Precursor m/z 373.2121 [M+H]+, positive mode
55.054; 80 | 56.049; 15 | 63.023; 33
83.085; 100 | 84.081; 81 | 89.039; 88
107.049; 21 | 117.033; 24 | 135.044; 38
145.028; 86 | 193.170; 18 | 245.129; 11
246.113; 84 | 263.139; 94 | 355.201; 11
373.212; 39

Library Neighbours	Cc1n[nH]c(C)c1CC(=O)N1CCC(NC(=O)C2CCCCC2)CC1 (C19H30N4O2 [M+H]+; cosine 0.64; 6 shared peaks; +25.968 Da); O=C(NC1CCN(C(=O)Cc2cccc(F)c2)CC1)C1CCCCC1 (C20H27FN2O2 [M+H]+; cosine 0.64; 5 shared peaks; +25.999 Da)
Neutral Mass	372.2049
Formula	C21H28N2O4
Diagnostic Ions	84.081 = tetrahydropyridinium (piperidine type)
Smiles	C(C(=O)N1CCC(NC(=O)C2CCCCC2)CC1)c1ccc(C(=O)O)cc1
Instrument	Orbitrap ID-X, MSn scans merged into one pseudo-MS2
Collision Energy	merged NCE 20/30/40/60
